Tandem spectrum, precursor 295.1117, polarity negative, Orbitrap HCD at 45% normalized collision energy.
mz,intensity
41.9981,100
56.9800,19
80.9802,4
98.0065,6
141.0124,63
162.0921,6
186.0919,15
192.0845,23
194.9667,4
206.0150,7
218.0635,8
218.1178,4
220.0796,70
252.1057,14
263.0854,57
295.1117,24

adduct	[M-H]-
fragments	263.0854 C13H15N2O2S-, 220.0796 C12H14NOS-, 192.0845 C11H14NS-, 141.0124 C5H5N2OS-, 41.9981 CNO-
neutral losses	CH4O (methanol) to 263.0854
diagnostic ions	41.9981 = cyanate
formula	C14H20N2O3S
rdbe	6
groups	amide, methoxy, thiophene
smiles	COC1(C(=O)Nc2csc(C(N)=O)c2)CCCCCC1
